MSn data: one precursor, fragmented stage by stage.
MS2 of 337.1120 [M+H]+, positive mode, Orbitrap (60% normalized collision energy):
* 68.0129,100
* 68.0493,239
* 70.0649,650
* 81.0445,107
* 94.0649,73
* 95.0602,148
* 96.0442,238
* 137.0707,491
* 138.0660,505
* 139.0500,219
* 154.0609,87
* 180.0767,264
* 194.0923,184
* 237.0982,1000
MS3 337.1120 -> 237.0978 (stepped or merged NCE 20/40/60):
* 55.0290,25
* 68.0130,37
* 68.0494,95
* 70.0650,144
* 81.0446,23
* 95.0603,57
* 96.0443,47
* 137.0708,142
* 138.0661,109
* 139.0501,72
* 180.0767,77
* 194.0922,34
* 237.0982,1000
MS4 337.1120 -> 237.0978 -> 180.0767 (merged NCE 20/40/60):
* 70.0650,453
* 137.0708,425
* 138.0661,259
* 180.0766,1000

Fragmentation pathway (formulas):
C12H16F3N4O4+ -(C2H3F3O)-> C10H13N4O3+ -(C2H3NO)-> C8H10N3O2+
Formula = C12H15F3N4O4
Smiles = C1CN(c2cc(=O)n(C)c(=O)[nH]2)CC1NC(=O)OCC(F)(F)F
